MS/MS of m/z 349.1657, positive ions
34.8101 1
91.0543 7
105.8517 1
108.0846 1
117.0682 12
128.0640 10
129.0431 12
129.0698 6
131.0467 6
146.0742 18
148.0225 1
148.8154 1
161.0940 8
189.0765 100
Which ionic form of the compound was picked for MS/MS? [M+H]+. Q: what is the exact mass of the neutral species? 348.1586. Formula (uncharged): C20H20N4O2. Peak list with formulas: 189.0765 C9H9N4O+, 129.0698 C10H9+, 129.0431 C8H5N2+, 128.0640 C10H8+, 117.0682 C9H9+, 91.0543 C7H7+. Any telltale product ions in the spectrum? 91.0543 = benzyl/tropylium. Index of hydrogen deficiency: 13. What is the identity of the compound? N-[cyclopropyl(4-methoxyphenyl)methyl]-3-(1H-1,2,4-triazol-1-yl)benzamide. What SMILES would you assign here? COc1ccc(C(NC(=O)c2cccc(-n3cncn3)c2)C2CC2)cc1. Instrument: Bruker timsTOF Pro 2. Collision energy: 40 eV. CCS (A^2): 197.7.
